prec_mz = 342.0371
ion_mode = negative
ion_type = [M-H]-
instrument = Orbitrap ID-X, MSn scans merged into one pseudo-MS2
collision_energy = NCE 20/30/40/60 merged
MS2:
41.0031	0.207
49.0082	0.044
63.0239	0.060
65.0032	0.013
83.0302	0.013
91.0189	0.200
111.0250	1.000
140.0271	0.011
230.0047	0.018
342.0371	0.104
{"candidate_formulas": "C15H15ClFNO3S (-0.4 ppm), C15H9N3O7 (+1.0 ppm), C16H8ClF2N5 (+2.2 ppm), C9H18F4NO2PS2 (-2.6 ppm); 56 CHNOPSFCl formulas within 5 ppm", "formula": "C15H15ClFNO3S", "smiles": "Cc1ccc(Cl)cc1NS(=O)(=O)CCOc1ccc(F)cc1"}
